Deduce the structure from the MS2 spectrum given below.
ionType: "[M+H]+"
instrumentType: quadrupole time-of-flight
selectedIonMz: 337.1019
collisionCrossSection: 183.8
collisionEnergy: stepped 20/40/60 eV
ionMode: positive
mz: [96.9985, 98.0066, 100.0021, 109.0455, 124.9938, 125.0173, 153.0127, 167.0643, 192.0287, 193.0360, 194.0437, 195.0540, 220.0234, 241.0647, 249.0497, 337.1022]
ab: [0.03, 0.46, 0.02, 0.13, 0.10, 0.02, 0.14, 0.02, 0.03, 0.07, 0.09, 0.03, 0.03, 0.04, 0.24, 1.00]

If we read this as [M+H]+, the neutral should be 337.1019 - 1.0073 = 336.0946 Da.
How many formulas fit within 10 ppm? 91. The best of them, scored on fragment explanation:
C10H16F4N2O6 +0.5 ppm, 93%
C16H17FN2O3S +0.7 ppm, 100%
C9H17FN8OS2 -1.4 ppm, 90%
C11H12F4N6O2 -3.5 ppm, 98%
C10H18FN6O2PS +3.8 ppm, 100%
Equal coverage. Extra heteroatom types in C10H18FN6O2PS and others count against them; C16H17FN2O3S stands (+0.7 ppm, RDBE 9).
Explaining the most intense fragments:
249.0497 C12H10FN2OS+, loss of C4H8O2
241.0647 C10H13N2O3S+, loss of C6H5F
194.0437 C10H9FNS+, loss of C6H9NO3
193.0360 C10H8FNS+, loss of C6H10NO3
109.0455 C7H6F+, loss of C9H12N2O3S; fluorobenzyl
Annotation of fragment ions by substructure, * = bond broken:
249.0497 *CNC(=O)c1cnc(Cc2ccc(F)cc2)s1
241.0647 *Cc1ncc(C(=O)NCC(C)(C)C(=O)O)s1
194.0437 *c1cnc(Cc2ccc(F)cc2)s1
193.0360 *c1cnc(Cc2ccc(F)cc2)s1
We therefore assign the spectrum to CC(C)(CNC(=O)c1cnc(Cc2ccc(F)cc2)s1)C(=O)O, a compound of formula C16H17FN2O3S.
